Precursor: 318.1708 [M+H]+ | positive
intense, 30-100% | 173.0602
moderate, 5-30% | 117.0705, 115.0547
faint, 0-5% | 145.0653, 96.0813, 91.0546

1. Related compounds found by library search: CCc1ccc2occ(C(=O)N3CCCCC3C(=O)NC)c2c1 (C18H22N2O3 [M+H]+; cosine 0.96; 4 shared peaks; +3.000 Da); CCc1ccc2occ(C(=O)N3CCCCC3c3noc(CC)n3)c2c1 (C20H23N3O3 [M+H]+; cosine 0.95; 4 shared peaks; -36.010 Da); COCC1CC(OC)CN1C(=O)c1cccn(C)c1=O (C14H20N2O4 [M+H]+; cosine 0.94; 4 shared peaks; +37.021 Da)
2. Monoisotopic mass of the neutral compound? 317.1627
3. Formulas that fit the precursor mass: C10H25ClFN5O3 (+1.7 ppm), C9H25FN5O4P (+2.2 ppm), C18H23NO4 (+2.6 ppm), C19H24FNS (+6.9 ppm); 25 CHNOPSFCl formulas within 10 ppm
4. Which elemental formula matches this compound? C18H23NO4
5. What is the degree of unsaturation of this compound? 8
6. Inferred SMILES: COCC1(CO)CCN(C(=O)c2oc3c(C)cccc3c2C)C1
7. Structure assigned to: [1-(3,7-dimethyl-1-benzofuran-2-carbonyl)-3-(methoxymethyl)pyrrolidin-3-yl]methanol
8. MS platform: Bruker timsTOF Pro 2
9. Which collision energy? 40 eV
10. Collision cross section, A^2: 175.1
